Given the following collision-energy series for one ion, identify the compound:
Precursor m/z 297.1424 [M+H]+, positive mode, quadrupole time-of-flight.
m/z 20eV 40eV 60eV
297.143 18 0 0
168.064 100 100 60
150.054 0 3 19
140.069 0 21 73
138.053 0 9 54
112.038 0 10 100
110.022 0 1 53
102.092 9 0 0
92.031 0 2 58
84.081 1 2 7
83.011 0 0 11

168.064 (C6H9F3NO+) dominates at low energy and 112.038 (C3H5F3N+) at high energy.
Question: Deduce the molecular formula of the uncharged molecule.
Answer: C12H19F3N2O3
Question: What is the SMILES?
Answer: C1OCCN(CC(F)(F)F)C1C(=O)N1CCC(C)(O)C1
